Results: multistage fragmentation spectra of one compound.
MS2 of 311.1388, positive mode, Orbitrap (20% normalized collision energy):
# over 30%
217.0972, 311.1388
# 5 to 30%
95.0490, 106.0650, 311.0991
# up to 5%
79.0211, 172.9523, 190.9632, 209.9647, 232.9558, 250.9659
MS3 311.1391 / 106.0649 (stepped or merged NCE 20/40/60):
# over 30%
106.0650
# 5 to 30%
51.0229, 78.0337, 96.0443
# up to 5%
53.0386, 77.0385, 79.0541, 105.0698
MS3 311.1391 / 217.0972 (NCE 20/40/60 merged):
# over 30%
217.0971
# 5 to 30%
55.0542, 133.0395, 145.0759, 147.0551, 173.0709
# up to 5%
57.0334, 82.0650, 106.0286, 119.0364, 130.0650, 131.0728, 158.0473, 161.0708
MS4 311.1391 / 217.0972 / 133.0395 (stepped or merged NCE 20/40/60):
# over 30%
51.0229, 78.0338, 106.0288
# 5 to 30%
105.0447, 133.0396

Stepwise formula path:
C18H19N2O3+, minus C11H11NO3 gives C7H8N+
C18H19N2O3+, minus C6H6O gives C12H13N2O2+, minus C5H8O gives C7H5N2O+
ADDUCT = [M+H]+
FORMULA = C18H18N2O3
SMILES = O=C(Nc1ccc(N2CCCCC2=O)cc1)Oc1ccccc1
